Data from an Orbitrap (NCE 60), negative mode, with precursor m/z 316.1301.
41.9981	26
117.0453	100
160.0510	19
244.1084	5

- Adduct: [M-H]-
- Best-fit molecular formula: C16H19N3O4
- Parent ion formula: C16H18N3O4-
- Which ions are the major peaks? 160.0510 C8H6N3O-, 117.0453 C7H5N2-, 41.9981 CNO-
- Propose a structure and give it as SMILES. O=C(O)CCN(CC1CCCO1)C(=O)c1ccc2[nH]ncc2c1
- Give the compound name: 3-[1-(1H-indazol-5-yl)-N-[(oxolan-2-yl)methyl]formamido]propanoic acid
